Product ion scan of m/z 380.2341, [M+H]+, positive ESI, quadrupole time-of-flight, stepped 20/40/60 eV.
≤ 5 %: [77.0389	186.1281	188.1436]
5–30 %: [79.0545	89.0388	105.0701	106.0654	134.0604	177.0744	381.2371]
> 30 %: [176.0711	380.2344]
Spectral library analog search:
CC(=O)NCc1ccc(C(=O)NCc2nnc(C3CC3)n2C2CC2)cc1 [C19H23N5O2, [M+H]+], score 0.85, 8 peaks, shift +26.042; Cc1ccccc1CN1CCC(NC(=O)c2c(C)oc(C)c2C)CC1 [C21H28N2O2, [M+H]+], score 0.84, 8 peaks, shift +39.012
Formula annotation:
C23H29N3O2
Which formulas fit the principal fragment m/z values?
188.1436 C13H18N+; 186.1281 C13H16N+; 176.0711 C10H10NO2+; 134.0604 C8H8NO+; 106.0654 C7H8N+; 105.0701 C8H9+; 89.0388 C7H5+; 79.0545 C6H7+
Which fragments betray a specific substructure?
77.0389 = phenyl
Notes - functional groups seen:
amide; tertiary amine; benzene ring; pyrrolidine
Proposed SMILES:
CC(=O)NCc1ccc(C(=O)NCC2CCN(CCc3ccccc3)C2)cc1
